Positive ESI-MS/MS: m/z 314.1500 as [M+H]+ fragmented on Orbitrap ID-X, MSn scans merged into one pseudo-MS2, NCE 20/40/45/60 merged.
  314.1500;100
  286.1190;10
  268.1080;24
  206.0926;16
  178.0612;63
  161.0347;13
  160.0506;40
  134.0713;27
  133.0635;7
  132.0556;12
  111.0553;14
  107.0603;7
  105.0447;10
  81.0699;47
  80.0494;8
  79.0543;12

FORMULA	C17H19N3O3
FRAGMENTS	268.1080 C15H14N3O2+, 178.0612 C8H8N3O2+, 160.0506 C8H6N3O+, 134.0713 C7H8N3+, 81.0699 C6H9+
GROUPS	ester; amide; pyridine; pyrazole
SMILES	C(=O)(OCC)c1cnn2ccc(NC(=O)C3CC=CCC3)cc12
